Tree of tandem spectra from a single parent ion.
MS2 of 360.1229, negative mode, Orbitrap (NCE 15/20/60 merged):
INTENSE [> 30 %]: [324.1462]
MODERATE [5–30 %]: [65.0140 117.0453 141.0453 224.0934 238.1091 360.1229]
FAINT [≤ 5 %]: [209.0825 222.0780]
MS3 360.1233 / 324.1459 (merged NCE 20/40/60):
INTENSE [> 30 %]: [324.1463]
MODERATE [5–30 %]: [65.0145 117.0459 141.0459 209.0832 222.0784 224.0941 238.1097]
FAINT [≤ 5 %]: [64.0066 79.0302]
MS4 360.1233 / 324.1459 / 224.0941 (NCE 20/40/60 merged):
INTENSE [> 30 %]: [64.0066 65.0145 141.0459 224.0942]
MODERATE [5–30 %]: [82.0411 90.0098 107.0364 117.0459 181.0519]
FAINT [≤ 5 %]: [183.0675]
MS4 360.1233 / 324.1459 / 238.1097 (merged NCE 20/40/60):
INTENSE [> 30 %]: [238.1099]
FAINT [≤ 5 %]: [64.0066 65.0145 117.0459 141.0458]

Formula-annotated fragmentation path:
C17H19ClN5O2-, minus ClH gives C17H18N5O2-, minus C5H8O2 gives C12H10N5-
C17H19ClN5O2-, minus ClH gives C17H18N5O2-, minus C4H6O2 gives C13H12N5-
{"adduct": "[M+Cl]-", "formula": "C17H19N5O2", "smiles": "n1c(C)nc(NCC2(O)CCOC2)c2cnn(-c3ccccc3)c12"}
